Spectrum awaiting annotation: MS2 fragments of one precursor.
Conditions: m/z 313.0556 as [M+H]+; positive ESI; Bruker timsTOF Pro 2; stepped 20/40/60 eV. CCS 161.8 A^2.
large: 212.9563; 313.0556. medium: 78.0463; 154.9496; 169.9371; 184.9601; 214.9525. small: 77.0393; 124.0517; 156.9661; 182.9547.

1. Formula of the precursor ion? C13H18BrN2O2+
2. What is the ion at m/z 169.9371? C6H3BrO+
3. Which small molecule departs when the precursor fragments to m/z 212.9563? C5H12N2
4. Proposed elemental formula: C13H17BrN2O2
5. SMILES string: COc1ccc(Br)c(C(=O)N2CCC(CN)C2)c1
